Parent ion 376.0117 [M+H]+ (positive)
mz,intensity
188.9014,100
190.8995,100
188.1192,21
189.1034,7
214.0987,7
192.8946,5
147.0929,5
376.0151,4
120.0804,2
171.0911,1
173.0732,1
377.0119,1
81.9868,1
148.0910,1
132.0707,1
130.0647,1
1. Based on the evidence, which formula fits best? C16H14BrN3OS
2. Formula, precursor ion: C16H15BrN3OS+
3. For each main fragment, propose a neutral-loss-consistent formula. 214.0987 C12H12N3O+, 188.9014 C5H2BrOS+, 188.1192 C11H14N3+
4. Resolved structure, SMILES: Cc1ccc(-n2nc(C)cc2NC(=O)c2sccc2Br)cc1
5. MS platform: Bruker timsTOF Pro 2
6. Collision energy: 40 eV
7. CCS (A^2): 173.7
